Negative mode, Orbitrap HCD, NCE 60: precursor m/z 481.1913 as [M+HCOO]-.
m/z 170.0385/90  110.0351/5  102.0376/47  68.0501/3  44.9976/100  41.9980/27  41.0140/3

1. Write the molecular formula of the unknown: C24H28N4O2S
2. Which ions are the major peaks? 102.0376 C4H8NS-; 41.9980 CNO-; 41.0140 CHN2-
3. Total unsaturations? 13
4. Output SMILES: CC(C)c1ccc(C(=O)NC(Cc2ccccc2)c2nnc(N3CCSCC3)o2)cc1
